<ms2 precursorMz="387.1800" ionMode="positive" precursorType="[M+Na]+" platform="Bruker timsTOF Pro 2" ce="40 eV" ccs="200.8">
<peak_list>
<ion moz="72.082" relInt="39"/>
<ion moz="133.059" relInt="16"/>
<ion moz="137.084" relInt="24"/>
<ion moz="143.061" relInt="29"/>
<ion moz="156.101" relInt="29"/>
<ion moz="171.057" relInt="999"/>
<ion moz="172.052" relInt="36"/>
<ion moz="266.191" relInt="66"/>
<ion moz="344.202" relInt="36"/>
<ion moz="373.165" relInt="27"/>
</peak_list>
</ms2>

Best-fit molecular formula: C21H24N4O2. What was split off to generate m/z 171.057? C11H17N2NaO. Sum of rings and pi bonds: 12. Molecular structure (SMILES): COc1cccc2[nH]cc(CCNC(=O)c3ccc(NCC4CC4)nc3)c12.
